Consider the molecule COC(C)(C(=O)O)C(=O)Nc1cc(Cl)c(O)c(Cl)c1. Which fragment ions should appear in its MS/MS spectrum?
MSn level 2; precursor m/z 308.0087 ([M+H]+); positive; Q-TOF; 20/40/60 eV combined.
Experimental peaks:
262.003(1.00) "C10H10Cl2NO3+",229.978(0.54) "C9H6Cl2NO2+",103.040(0.38) "C4H7O3+",201.982(0.18) "C8H6Cl2NO+",195.008(0.14) "C9H6ClNO2+",132.961(0.13) "C5H3Cl2+",187.967(0.12) "C7H4Cl2NO+",167.014(0.12),234.008(0.10) "C9H10Cl2NO2+",176.975(0.10)
Collision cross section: 167.8
